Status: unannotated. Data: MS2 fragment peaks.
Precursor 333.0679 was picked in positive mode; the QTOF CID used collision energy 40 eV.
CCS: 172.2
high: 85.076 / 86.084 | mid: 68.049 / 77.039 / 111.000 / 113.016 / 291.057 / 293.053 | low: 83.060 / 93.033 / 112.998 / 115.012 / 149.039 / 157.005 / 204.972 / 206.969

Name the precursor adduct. [M+H]+
Chemical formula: C13H17ClN2O4S
Q: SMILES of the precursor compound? COc1ccc(Cl)cc1S(=O)(=O)N1CCN(C(C)=O)CC1
Name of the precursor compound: 1-[4-(5-chloro-2-methoxybenzenesulfonyl)piperazin-1-yl]ethan-1-one
